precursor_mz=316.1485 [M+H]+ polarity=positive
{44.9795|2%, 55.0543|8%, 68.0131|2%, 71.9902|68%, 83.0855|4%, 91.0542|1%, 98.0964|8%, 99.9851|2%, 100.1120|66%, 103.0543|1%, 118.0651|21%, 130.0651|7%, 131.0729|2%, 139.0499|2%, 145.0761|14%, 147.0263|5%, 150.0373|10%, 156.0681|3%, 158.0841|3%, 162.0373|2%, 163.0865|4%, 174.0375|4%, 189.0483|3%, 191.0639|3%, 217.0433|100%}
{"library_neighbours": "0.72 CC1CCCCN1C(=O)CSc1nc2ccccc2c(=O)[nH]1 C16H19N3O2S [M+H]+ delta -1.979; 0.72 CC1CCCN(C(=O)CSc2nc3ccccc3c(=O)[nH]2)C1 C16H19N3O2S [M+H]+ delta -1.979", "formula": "C17H21N3OS", "groups": "amide, benzene ring, piperidine", "smiles": "Cc1ccc(-c2nsc(C(=O)N3CCCC(C)C3)c2N)cc1", "instrument": "Orbitrap ID-X", "collision_energy": "NCE 60"}
